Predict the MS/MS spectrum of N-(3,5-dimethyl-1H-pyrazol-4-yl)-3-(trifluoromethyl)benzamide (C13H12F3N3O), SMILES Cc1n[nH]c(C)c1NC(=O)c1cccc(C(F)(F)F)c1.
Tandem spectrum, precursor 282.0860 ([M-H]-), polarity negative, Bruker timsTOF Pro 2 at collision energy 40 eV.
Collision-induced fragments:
STRONG (>30%): 136.0515 [C6H6N3O-] 145.0270 [C7H4F3-]
MEDIUM (5-30%): 180.0257
WEAK (<5%): 200.0327
Ion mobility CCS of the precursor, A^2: 162.5
